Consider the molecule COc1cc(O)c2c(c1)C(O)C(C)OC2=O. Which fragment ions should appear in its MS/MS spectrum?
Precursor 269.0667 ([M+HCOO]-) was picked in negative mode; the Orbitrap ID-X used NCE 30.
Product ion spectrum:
44.998/100.0 179.035/28.6
223.061/20.7
